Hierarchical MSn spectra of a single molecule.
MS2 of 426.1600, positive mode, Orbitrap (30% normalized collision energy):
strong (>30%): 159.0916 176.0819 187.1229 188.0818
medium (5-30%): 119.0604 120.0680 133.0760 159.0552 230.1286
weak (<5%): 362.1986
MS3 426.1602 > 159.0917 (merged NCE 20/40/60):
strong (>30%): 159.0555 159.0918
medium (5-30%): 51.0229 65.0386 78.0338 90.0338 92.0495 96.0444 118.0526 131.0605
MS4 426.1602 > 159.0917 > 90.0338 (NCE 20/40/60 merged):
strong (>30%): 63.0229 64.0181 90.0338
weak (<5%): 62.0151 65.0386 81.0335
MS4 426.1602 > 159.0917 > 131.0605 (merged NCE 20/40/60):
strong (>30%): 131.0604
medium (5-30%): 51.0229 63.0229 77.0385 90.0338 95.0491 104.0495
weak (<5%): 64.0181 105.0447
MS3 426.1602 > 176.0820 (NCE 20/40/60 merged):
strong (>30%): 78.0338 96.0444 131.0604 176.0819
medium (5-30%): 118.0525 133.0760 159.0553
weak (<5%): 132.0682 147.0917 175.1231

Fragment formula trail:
C21H24N5O3S+ -(C11H13N3O3S)-> C10H11N2+ -(C4H7N)-> C6H4N+
C21H24N5O3S+ -(C11H13N3O3S)-> C10H11N2+ -(C2H4)-> C8H7N2+
C21H24N5O3S+ -(C12H14N2O2S)-> C9H10N3O+
1. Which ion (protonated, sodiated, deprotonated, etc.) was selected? [M+H]+
2. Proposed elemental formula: C21H23N5O3S
3. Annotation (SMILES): N1(C2CCN(C(=O)c3c(C)nc4ccccn34)CC2)c2ccccc2N(C)S1(=O)=O
